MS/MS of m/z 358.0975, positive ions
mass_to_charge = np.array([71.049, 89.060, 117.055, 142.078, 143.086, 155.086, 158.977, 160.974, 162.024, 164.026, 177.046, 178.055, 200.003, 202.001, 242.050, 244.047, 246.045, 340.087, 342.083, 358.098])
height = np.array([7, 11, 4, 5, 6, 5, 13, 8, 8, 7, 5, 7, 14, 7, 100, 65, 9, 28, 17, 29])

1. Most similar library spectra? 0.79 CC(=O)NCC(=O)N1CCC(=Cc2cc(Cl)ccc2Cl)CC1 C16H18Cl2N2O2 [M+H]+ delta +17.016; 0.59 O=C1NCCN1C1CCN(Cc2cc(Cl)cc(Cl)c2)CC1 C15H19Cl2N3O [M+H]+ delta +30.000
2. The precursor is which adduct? [M+H]+
3. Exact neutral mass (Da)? 357.0898
4. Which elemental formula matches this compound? C17H21Cl2NO3
5. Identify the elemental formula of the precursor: C17H22Cl2NO3+
6. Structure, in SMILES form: CC(CO)(CO)C(=O)N1CCC(=Cc2cc(Cl)ccc2Cl)CC1
7. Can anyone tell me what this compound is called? 1-{4-[(2,5-dichlorophenyl)methylidene]piperidin-1-yl}-3-hydroxy-2-(hydroxymethyl)-2-methylpropan-1-one
8. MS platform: Bruker timsTOF Pro 2
9. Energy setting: stepped 20/40/60 eV
10. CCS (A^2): 186.0
